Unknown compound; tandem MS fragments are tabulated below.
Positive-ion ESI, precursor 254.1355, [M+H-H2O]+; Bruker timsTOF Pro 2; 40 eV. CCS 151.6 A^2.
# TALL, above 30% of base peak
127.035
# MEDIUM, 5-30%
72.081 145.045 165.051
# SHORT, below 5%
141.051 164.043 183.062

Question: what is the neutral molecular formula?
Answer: C14H19F2NO2
Question: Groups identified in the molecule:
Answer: amide; alcohol; benzene ring; aryl fluoride
Question: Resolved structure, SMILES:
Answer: CC(C)(O)CNC(=O)CCCc1ccc(F)c(F)c1
Question: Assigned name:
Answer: 4-(3,4-difluorophenyl)-N-(2-hydroxy-2-methylpropyl)butanamide
